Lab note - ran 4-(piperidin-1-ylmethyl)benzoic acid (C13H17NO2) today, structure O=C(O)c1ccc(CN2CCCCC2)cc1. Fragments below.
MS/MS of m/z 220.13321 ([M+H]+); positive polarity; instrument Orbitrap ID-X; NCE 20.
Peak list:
#mass/charge|RA
84.08039|5
135.04379|15
220.13309|100
